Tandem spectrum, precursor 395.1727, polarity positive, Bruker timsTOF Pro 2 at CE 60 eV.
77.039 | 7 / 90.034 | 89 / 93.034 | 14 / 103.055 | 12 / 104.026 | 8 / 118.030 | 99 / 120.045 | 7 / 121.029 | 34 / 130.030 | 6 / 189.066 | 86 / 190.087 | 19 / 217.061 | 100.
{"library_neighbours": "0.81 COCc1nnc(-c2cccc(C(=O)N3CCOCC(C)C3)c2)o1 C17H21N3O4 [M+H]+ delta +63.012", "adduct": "[M+H]+", "candidate_formulas": "C15H28Cl2N6O2 (+0.9 ppm), C21H22N4O4 (+3.3 ppm), C18H26N4O4S (-5.2 ppm), C12H28ClFN4O7 (+6.0 ppm); 115 CHNOPSFCl formulas within 10 ppm", "formula": "C21H22N4O4", "precursor_ion": "C21H23N4O4+", "diagnostic_ions": "77.039 = phenyl", "smiles": "CCCNC(=O)c1ccc(NC(=O)c2cccc(-c3nnc(COC)o3)c2)cc1", "name": "3-[5-(methoxymethyl)-1,3,4-oxadiazol-2-yl]-N-[4-(propylcarbamoyl)phenyl]benzamide"}
